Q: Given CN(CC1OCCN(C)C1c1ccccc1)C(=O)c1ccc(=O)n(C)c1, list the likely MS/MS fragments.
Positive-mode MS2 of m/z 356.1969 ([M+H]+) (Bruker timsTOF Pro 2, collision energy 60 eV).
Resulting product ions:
s [>30%]: 136.040 | m [5-30%]: 95.013 108.045 | w [<5%]: 80.050
Collision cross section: 192.3
